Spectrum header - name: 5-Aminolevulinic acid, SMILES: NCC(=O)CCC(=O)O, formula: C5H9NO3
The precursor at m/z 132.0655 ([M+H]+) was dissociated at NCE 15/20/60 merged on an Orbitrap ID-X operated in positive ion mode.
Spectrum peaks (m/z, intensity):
m/z 41.0384, Int. 5 C3H5+
m/z 43.0177, Int. 3 C2H3O+
m/z 45.0333, Int. 6 C2H5O+
m/z 53.0383, Int. 9 C4H5+
m/z 55.0176, Int. 33 C3H3O+
m/z 68.0491, Int. 8 C4H6N+
m/z 72.0440, Int. 4 C3H6NO+
m/z 73.0281, Int. 4 C3H5O2+
m/z 86.0597, Int. 97 C4H8NO+
m/z 96.0441, Int. 6 C5H6NO+
m/z 114.0546, Int. 100 C5H8NO2+
m/z 132.0652, Int. 18 C5H10NO3+
